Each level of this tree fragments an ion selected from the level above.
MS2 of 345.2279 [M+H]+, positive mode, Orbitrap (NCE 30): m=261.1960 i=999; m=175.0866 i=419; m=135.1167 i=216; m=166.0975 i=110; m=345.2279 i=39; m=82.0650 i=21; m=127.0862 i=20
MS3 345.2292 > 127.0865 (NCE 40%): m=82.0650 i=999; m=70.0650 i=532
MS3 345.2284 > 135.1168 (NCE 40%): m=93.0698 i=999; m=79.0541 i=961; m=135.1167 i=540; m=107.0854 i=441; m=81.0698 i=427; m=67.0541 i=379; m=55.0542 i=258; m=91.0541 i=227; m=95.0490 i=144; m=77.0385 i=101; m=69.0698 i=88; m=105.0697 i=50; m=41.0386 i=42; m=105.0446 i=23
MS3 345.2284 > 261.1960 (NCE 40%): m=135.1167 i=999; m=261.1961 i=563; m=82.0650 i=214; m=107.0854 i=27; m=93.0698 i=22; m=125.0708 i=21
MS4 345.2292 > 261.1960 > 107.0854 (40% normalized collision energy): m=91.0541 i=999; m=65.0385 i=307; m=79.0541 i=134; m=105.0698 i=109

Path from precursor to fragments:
C19H29N4O2+ -(C13H18N2O)-> C6H11N2O+
C19H29N4O2+ -(C9H14N4O2)-> C10H15+
C19H29N4O2+ -(C3H4N2O)-> C16H25N2O+ -(C8H14N2O)-> C8H11+
Formula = C19H28N4O2
Smiles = Cc1nc(C2CCCN2CC(=O)NC2C3CC4CC(C3)CC2C4)no1
